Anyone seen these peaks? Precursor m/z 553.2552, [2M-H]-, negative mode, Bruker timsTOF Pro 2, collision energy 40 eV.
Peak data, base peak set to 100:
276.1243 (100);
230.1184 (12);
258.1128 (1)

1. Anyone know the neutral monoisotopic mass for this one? 277.1314
2. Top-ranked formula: C15H19NO4
3. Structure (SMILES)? CC(O)(CNC(=O)C1CCc2ccccc2C1)C(=O)O
